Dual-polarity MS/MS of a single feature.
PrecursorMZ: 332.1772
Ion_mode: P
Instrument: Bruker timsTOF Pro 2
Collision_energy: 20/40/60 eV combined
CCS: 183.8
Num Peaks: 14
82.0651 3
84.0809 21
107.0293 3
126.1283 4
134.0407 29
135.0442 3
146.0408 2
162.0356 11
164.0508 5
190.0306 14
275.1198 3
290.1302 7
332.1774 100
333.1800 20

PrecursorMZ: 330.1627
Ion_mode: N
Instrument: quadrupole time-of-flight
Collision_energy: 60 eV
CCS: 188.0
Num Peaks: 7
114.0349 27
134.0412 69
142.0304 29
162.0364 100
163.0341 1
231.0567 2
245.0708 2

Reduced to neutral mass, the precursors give 331.1699 from 332.1772 as [M+H]+; 331.1700 from 330.1627 as [M-H]-.
Which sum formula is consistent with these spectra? C18H22FN3O2
Determine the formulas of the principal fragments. from the [M+H]+ precursor, 290.1302 C15H17FN3O2+, 190.0306 C10H5FNO2+, 162.0356 C9H5FNO+, 134.0407 C8H5FN+, 84.0809 C5H10N+
Structure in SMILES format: CC1CN(C(C)C)CC1NC(=O)c1cc(=O)[nH]c2cc(F)ccc12
